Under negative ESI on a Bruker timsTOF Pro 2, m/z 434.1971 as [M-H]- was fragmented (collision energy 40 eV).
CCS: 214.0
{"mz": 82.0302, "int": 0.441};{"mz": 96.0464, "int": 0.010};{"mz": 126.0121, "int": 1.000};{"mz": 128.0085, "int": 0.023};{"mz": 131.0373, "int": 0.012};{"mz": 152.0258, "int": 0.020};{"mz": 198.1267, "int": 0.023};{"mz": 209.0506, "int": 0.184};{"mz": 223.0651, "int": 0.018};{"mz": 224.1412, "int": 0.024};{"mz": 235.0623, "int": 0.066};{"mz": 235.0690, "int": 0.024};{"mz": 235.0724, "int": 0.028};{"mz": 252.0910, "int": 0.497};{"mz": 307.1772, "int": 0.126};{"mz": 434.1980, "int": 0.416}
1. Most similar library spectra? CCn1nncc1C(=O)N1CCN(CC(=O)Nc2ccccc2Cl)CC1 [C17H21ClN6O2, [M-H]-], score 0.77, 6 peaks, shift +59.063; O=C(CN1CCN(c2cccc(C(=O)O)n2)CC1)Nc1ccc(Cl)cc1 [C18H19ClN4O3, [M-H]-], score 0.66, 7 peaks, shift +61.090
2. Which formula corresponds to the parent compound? C21H30ClN5O3
3. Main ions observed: 307.1772 C15H23N4O3-; 252.0910 C12H15ClN3O-; 209.0506 C10H10ClN2O-; 126.0121 C6H5ClN-; 82.0302 C4H4NO-
4. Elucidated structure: C(=O)(N(C)C)N1CCC(C(=O)N2CCN(CC(=O)Nc3ccc(Cl)cc3)CC2)CC1
